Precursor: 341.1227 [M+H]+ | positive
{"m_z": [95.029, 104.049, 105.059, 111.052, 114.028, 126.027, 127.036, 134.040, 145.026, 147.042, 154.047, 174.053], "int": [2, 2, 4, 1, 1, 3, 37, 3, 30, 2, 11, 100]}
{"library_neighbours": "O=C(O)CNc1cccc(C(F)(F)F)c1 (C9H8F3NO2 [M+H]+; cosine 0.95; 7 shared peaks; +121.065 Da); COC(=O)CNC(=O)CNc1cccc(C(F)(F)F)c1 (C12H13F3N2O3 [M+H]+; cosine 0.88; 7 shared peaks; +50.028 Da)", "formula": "C15H15F3N4O2", "smiles": "O=C(CNc1cccc(C(F)(F)F)c1)NCc1nc(C2CC2)no1", "instrument": "Bruker timsTOF Pro 2", "collision_energy": "60 eV", "ccs": "171.9"}
